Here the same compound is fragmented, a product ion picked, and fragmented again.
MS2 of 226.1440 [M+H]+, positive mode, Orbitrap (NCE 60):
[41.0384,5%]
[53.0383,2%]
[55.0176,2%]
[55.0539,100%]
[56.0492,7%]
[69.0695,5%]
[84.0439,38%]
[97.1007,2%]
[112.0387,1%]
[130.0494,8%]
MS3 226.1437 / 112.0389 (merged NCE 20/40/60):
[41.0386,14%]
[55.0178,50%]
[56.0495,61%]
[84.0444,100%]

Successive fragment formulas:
C12H20NO3+, minus C7H14O gives C5H6NO2+
{"formula": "C12H19NO3", "smiles": "CC1CCC(N2CC(C(=O)O)CC2=O)CC1"}
